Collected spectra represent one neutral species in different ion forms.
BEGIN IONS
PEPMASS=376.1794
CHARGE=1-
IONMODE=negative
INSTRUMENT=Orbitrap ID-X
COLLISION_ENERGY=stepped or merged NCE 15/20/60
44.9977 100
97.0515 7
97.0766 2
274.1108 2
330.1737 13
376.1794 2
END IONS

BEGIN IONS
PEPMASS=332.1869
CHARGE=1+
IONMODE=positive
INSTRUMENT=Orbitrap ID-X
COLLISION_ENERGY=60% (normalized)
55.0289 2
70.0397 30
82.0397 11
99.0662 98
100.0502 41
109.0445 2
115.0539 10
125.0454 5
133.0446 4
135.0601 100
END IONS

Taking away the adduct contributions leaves 331.1812 from 376.1794 as [M+HCOO]-; 331.1796 from 332.1869 as [M+H]+.
1. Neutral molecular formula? C17H22FN5O
2. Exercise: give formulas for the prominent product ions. from the [M+H]+ precursor, 135.0601 C9H8F+, 115.0539 C9H7+, 99.0662 C3H7N4+, 82.0397 C3H4N3+, 70.0397 C2H4N3+
3. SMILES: CC(C)(C)n1ncnc1CNC(=O)NC1CCc2cc(F)ccc21
